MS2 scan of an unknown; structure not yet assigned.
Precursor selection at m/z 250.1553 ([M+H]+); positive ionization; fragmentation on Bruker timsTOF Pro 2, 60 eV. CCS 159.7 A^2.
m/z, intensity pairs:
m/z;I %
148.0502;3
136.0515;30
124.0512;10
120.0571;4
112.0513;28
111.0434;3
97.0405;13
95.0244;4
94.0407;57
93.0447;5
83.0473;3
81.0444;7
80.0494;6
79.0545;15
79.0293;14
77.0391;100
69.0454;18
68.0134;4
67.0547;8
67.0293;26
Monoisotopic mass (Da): 249.1477. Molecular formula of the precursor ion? C13H20N3O2+. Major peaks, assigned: 136.0515 C6H6N3O+, 97.0405 C4H5N2O+, 94.0407 C4H4N3+, 79.0545 C6H7+, 79.0293 C4H3N2+, 77.0391 C6H5+, 69.0454 C3H5N2+, 67.0293 C3H3N2+. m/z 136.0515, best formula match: C6H6N3O+. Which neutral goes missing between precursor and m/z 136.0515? C7H14O. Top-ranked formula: C13H19N3O2. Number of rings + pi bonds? 6. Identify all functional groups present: alcohol, aniline nitrogen, piperidine, pyrrolidine. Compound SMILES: CC(C)Oc1nccnc1N1CC2C(CO)C2C1. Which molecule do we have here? [(1R,5S,6R)-3-[3-(propan-2-yloxy)pyrazin-2-yl]-3-azabicyclo[3.1.0]hexan-6-yl]methanol.
